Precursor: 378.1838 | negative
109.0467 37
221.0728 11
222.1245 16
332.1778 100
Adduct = [M+HCOO]-
Formula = C18H24FN3O2
Precursor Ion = C19H25FN3O4-
Fragments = 332.1778 C18H23FN3O2-, 222.1245 C11H16N3O2-, 221.0728 C11H10FN2O2-, 109.0467 C7H6F-
Groups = amide; urea; benzene ring; piperidine; pyrrolidine; aryl fluoride
Smiles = CC1(C)C2CN(C(=O)NCCNC(=O)Cc3cccc(F)c3)CC21
Name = N-[2-({6,6-dimethyl-3-azabicyclo[3.1.0]hexane-3-carbonyl}amino)ethyl]-2-(3-fluorophenyl)acetamide
Instrument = Bruker timsTOF Pro 2
Collision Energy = stepped 20/40/60 eV
Ccs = 192.3
